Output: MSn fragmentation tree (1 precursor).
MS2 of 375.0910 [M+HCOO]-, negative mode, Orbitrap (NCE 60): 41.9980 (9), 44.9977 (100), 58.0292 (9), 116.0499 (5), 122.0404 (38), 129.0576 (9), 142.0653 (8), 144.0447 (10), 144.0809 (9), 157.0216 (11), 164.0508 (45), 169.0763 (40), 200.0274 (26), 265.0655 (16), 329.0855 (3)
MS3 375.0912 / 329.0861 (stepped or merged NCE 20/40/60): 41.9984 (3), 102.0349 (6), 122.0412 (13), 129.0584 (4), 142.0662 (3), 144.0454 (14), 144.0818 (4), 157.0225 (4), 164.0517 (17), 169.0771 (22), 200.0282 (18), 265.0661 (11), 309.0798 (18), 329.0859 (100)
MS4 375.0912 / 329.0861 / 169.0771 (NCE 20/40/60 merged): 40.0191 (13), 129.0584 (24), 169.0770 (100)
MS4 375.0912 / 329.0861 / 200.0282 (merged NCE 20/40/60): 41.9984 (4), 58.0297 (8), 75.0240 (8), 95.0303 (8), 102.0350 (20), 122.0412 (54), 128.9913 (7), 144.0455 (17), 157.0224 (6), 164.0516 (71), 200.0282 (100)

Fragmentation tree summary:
C19H17ClFN2O3-, minus CH2O2 gives C18H15ClFN2O-, minus C7H6ClFO gives C11H9N2-
C19H17ClFN2O3-, minus CH2O2 gives C18H15ClFN2O-, minus C9H7N gives C9H8ClFNO-
FORMULA: C18H16ClFN2O
SMILES: c1cc(CCC(=O)NCc2ccc(F)c(Cl)c2)cc2cc[nH]c12
NAME: N-[(3-CHLORO-4-FLUOROPHENYL)METHYL]-3-(1H-INDOL-5-YL)PROPANAMIDE
